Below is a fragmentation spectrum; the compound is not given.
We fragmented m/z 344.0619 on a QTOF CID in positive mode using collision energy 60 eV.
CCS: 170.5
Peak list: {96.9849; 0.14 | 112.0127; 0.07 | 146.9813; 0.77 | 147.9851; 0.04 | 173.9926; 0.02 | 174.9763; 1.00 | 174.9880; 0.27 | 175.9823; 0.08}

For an [M+H]+ ion, the uncharged species has mass 344.0619 - 1.0073 = 343.0546 Da.
Of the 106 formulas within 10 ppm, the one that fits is C14H12ClF2N3O3 (+3.2 ppm, RDBE 9).
Product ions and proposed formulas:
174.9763 C7H2ClF2O+, loss of C7H11N3O2
146.9813 C6H2ClF2+, loss of C8H11N3O3
The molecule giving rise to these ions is Cc1nnc(C2CN(C(=O)c3ccc(F)c(Cl)c3F)CCO2)o1 (C14H12ClF2N3O3).
WARNING: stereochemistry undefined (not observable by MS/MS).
